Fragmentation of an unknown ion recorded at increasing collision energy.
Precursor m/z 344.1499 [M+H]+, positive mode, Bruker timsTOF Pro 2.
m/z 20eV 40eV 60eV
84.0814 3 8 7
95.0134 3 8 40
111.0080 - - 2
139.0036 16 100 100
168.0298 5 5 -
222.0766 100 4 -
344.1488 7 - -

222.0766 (C11H12NO4+) dominates at low energy and 139.0036 (C6H3O4+) at high energy.
Main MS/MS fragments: 222.0766 C11H12NO4+; 139.0036 C6H3O4+; 95.0134 C5H3O2+. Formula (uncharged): C19H21NO5. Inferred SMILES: Cc1ccc(C)c(OC2CCN(C(=O)c3ccc(C(=O)O)o3)CC2)c1.
